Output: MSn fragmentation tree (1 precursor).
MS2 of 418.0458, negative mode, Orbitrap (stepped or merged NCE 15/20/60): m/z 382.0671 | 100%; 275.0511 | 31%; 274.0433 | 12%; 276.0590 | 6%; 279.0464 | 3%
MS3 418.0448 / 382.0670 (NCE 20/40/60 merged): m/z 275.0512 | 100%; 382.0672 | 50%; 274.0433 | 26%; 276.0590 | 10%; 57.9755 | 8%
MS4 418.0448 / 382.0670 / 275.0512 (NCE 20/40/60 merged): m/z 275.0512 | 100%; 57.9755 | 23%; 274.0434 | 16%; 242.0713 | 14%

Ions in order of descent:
C19H17ClN3O2S2-, minus ClH gives C19H16N3O2S2-, minus C3H7O2S gives C16H9N3S-
- Ionized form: [M+Cl]-
- What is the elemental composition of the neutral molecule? C19H17N3O2S2
- What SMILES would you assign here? CC(C)S(=O)(=O)c1ccc2nccc(Nc3ccc4scnc4c3)c2c1
